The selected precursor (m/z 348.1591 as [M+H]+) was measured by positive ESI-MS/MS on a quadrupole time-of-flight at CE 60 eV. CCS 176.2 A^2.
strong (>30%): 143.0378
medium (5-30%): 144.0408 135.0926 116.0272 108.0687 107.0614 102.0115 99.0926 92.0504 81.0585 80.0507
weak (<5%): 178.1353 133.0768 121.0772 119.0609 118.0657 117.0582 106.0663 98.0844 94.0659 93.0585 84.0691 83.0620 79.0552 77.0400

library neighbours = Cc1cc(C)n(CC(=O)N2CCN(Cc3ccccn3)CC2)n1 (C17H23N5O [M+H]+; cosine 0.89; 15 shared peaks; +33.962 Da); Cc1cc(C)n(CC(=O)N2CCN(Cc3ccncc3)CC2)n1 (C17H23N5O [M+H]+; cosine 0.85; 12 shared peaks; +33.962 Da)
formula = C17H22ClN5O
fragments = 143.0378 C6H8ClN2+, 92.0504 C6H6N+, 80.0507 C5H6N+
smiles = Cc1nn(CC(=O)N2CCN(Cc3ccccn3)CC2)c(C)c1Cl
